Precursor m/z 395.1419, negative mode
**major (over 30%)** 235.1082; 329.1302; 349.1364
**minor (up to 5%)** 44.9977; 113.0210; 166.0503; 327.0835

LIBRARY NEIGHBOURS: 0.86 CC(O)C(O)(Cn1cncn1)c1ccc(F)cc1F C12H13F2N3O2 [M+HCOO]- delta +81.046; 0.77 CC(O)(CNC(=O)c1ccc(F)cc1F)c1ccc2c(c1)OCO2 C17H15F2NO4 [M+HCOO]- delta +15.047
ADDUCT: [M+HCOO]-
CANDIDATE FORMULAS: C23H23ClO (-0.1 ppm), C18H20F2N2O3 (-1.4 ppm), C10H22ClF3N6O2 (-2.3 ppm), C13H23F5N2OS (-4.1 ppm), C11H25F3N4OS2 (+4.3 ppm); 35 CHNOPSFCl formulas within 5 ppm
FORMULA: C18H20F2N2O3
FRAGMENTS: 349.1364 C18H19F2N2O3-, 329.1302 C18H18FN2O3-, 235.1082 C12H15N2O3-
GROUPS: amide; alcohol; benzene ring; pyridine; aryl fluoride
SMILES: CCc1cc(C(=O)NC(CC)C(O)c2c(F)cccc2F)cc(=O)[nH]1
INSTRUMENT: Orbitrap ID-X
COLLISION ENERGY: NCE 15
